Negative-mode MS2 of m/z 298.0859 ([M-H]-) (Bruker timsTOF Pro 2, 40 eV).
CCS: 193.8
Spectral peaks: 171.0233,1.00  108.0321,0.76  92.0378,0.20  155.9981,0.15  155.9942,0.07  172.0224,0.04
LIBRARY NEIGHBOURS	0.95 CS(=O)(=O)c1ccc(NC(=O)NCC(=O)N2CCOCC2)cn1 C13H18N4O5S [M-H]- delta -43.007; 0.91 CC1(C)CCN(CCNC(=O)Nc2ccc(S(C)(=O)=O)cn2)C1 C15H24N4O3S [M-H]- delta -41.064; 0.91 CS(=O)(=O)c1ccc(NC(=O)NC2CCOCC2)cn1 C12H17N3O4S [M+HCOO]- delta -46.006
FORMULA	C12H17N3O4S
PRECURSOR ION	C12H16N3O4S-
GROUPS	sulfone; urea; pyridine
SMILES	CS(=O)(=O)c1ccc(NC(=O)NCC2CCCO2)cn1
